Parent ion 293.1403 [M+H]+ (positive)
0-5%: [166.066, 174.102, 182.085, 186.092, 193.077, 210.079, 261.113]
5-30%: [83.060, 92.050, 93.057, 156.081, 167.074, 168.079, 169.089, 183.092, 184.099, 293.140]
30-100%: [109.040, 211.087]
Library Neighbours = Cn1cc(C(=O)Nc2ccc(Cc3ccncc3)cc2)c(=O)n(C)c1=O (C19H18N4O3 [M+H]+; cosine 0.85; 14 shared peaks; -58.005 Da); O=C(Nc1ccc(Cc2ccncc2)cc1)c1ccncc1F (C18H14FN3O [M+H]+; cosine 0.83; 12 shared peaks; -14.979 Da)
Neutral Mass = 292.1324
Formula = C17H16N4O
Fragments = 211.087 C13H11N2O+, 183.092 C12H11N2+, 169.089 C12H11N+, 109.040 C5H5N2O+, 83.060 C4H7N2+
Smiles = Cn1nccc1C(=O)Nc1ccc(Cc2ccncc2)cc1
Instrument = Bruker timsTOF Pro 2
Collision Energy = 40 eV
Ccs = 184.3
